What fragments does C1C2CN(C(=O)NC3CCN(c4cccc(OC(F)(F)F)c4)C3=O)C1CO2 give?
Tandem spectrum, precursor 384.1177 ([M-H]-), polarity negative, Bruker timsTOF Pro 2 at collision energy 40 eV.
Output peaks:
98.062 / 1000 "C5H8NO-" | 80.053 / 396 | 229.061 / 223 "C12H9N2O3-" | 286.053 / 188 | 167.082 / 106 "C8H11N2O2-" | 285.046 / 86
Collision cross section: 191.6
